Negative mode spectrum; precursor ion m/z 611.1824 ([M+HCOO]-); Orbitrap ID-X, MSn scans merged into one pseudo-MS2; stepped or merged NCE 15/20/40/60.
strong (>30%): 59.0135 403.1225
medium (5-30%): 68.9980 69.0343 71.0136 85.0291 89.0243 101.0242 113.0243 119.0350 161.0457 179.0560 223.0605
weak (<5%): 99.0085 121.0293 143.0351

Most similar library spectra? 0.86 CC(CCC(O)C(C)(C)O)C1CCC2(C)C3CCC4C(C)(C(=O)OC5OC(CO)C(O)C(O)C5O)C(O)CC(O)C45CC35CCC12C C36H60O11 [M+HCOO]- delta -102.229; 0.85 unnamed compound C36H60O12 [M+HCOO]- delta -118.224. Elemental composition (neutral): C23H34O16. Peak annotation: 403.1225 C17H23O11-, 223.0605 C11H11O5-, 179.0560 C6H11O6-, 101.0242 C4H5O3-, 89.0243 C3H5O3-, 71.0136 C3H3O2-, 69.0343 C4H5O-, 59.0135 C2H3O2-. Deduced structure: CC=C1C(OC2OC(CO)C(O)C(O)C2O)OC=C(C(=O)OC)C1CC(=O)OC1OC(CO)C(O)C(O)C1O. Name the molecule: Methyl glucooleoside. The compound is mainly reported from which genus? Syringa.
